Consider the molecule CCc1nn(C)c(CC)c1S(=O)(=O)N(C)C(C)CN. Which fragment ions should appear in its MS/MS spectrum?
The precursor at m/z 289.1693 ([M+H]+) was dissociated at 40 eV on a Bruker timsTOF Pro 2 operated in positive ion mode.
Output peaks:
m/z: 70.0651 82.0655 83.0602 109.0762 111.0921 121.0765 122.0844 123.0923 137.1079 139.1233 151.0551 153.1028 155.0640 165.0489 201.0694 232.1113
INTENSITY: 501 70 68 425 233 49 91 50 405 1000 38 122 172 86 754 220
CCS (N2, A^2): 169.7
